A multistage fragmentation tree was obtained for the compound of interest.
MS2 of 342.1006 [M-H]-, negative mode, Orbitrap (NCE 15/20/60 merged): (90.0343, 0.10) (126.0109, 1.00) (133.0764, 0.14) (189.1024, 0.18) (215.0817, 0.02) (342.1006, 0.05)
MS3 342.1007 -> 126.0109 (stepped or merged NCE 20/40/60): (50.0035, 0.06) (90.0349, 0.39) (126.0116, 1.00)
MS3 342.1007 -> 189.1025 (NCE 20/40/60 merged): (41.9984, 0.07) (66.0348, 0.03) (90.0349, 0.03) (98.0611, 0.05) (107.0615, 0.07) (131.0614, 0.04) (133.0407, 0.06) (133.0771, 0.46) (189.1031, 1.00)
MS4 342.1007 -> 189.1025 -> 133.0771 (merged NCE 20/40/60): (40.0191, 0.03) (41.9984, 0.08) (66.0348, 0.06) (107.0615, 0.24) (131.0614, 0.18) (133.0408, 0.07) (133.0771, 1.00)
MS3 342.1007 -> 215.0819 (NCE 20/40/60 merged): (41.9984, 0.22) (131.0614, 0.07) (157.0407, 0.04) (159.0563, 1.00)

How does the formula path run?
C18H17ClN3O2- -(C12H12N2O2)-> C6H5ClN-
C18H17ClN3O2- -(C7H4ClNO)-> C11H13N2O- -(C3H4O)-> C8H9N2-
C18H17ClN3O2- -(C6H6ClN)-> C12H11N2O2-
Question: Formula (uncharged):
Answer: C18H18ClN3O2
Question: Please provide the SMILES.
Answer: O=C(Nc1cccc(N2CCCCC2=O)c1)Nc1ccccc1Cl
